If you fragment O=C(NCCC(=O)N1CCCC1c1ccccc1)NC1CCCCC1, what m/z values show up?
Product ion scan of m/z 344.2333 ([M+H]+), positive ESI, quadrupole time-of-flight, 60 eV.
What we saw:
+++ (>30%) at m/z 131.086 91.054.
++ (5-30%) at m/z 129.070 116.062.
+ (<5%) at m/z 115.054 103.054 148.112 83.086.
